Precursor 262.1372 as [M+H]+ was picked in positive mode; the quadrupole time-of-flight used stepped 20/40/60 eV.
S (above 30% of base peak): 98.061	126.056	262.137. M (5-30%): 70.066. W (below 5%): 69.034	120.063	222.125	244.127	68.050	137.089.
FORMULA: C11H17F2N3O2
PRECURSOR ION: C11H18F2N3O2+
FRAGMENTS: 126.056 C6H8NO2+, 98.061 C5H8NO+, 70.066 C4H8N+, 69.034 C4H5O+
GROUPS: amide; lactam; secondary amine; piperidine
SMILES: O=C(CN1CCCC1=O)NC1CNCCC1(F)F
